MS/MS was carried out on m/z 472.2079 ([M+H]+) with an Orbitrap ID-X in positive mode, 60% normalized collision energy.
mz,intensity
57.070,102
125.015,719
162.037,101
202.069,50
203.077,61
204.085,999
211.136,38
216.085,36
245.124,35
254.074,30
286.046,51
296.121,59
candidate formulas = C27H34ClNO2S (+1.6 ppm), C16H32F2N7O3PS (+2.8 ppm), C15H34ClF3N5O4P (+3.7 ppm), C14H30ClF4N7O4 (+4.7 ppm), C18H34ClN3O9 (+4.8 ppm); 102 CHNOPSFCl formulas within 5 ppm
formula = C27H34ClNO2S
diagnostic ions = 125.015 = chlorobenzyl, 57.070 = butyl cation
class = Indoles and derivatives / N-alkylindoles
groups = carboxylic acid, thioether, benzene ring, indole, aryl chloride
smiles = CC(C)c1ccc2c(c1)c(SC(C)(C)C)c(CC(C)(C)C(=O)O)n2Cc1ccc(Cl)cc1
